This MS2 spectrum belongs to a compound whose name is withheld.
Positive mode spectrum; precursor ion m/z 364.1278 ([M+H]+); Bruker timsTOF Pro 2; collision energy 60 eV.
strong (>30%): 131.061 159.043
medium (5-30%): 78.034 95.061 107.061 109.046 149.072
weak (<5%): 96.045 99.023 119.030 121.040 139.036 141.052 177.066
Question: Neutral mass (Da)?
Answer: 363.1195
Question: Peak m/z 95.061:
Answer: C5H7N2+
Question: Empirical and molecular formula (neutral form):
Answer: C18H16F3N3O2
Question: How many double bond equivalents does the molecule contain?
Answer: 11
Question: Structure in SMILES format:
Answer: O=C(Nc1ccccn1)C1CC(=O)N(Cc2cccc(C(F)(F)F)c2)C1
Question: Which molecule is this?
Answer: 5-oxo-N-(pyridin-2-yl)-1-{[3-(trifluoromethyl)phenyl]methyl}pyrrolidine-3-carboxamide
